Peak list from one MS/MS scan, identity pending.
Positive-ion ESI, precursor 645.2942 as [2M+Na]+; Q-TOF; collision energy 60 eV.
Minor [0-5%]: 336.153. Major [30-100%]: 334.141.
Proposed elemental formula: C19H21NO3. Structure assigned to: 2-(4-methoxyphenyl)-1-(2-phenylmorpholin-4-yl)ethan-1-one. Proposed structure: COc1ccc(CC(=O)N2CCOC(c3ccccc3)C2)cc1.
